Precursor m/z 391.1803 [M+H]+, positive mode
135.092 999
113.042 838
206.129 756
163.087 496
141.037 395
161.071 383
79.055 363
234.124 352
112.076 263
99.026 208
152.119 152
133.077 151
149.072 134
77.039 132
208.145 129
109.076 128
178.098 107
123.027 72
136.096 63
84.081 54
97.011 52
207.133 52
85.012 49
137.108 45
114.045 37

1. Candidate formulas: C19H26N4O3S (+1.2 ppm), C20H19FN8 (+3.5 ppm), C19H29ClF2N2S (+5.7 ppm), C12H27FN4O9 (-8.2 ppm); 105 CHNOPSFCl formulas within 10 ppm
2. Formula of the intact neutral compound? C19H26N4O3S
3. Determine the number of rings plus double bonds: 9
4. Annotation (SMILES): CCN1C(=O)CC(C(=O)NC(CO)c2sccc2C)C1c1cnn(C)c1C
5. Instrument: Bruker timsTOF Pro 2
6. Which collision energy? 40 eV
7. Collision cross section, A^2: 193.1
